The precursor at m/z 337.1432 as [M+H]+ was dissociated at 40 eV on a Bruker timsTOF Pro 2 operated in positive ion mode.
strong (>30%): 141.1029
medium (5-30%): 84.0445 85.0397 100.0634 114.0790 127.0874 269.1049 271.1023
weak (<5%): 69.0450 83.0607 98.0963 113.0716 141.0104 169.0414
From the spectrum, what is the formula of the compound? C16H21ClN4O2
Identify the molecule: 1-[2-(2-chlorophenoxy)propyl]-3-[1-(1H-imidazol-1-yl)propan-2-yl]urea
Candidate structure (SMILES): CC(Cn1ccnc1)NC(=O)NCC(C)Oc1ccccc1Cl
